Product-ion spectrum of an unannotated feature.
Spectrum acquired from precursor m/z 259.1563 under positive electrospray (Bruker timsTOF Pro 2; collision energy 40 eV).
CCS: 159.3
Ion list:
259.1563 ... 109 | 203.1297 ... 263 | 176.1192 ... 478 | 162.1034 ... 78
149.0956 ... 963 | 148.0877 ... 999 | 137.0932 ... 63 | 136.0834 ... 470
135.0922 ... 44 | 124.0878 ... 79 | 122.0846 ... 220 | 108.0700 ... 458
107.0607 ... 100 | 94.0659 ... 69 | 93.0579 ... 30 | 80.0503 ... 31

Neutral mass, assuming [M+H]+: 259.1563 - 1.0073 = 258.1490 Da.
Of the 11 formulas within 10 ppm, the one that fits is C14H18N4O (+3.7 ppm, RDBE 8).
Can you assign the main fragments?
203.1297 C11H15N4+, loss of C3H4O
176.1192 C10H14N3+, loss of C4H5NO
148.0877 C8H10N3+, loss of C6H9NO
122.0846 C7H10N2+, loss of C7H9N2O
108.0700 C6H8N2+, loss of C8H11N2O
Proposed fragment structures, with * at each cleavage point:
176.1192 *C1CCCN1c1cc(C)nc(C)n1
148.0877 *CCN(*)c1cc(C)nc(C)n1
108.0700 *c1cc(C)nc(C)n1
Identified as Cc1cc(N2CCCC2c2cc(C)on2)nc(C)n1 (molecular formula C14H18N4O).
